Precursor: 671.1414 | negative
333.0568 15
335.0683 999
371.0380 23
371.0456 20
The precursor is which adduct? [2M-H]-. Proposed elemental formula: C13H15F3N2O3S. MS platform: Bruker timsTOF Pro 2. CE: 20 eV. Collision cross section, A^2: 234.3.
